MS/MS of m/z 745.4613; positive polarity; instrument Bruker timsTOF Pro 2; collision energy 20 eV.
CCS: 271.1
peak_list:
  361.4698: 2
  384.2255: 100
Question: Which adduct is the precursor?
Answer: [2M+Na]+
Question: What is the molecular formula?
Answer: C20H31N3O3
Question: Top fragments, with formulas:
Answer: 384.2255 C20H31N3NaO3+
